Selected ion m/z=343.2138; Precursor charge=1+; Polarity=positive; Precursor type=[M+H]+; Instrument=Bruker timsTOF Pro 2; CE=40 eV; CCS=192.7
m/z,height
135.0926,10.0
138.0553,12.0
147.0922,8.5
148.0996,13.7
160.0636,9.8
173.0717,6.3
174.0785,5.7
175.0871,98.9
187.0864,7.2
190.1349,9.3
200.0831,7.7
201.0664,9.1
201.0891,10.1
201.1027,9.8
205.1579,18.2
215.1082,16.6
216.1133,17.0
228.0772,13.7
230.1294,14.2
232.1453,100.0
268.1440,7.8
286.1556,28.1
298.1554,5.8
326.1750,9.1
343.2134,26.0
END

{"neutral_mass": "342.2056", "precursor_ion": "C19H27N4O2+", "fragments": "286.1556 C16H20N3O2+, 232.1453 C13H18N3O+, 175.0871 C10H11N2O+", "formula": "C19H26N4O2", "rdbe": "9", "groups": "amide, tertiary amine, aniline nitrogen, benzene ring, piperazine", "smiles": "Cc1cc(NC(=O)c2cc(C(C)C)on2)cc(N2CCN(C)CC2)c1", "name": "N-[3-methyl-5-(4-methylpiperazin-1-yl)phenyl]-5-(propan-2-yl)-1,2-oxazole-3-carboxamide"}
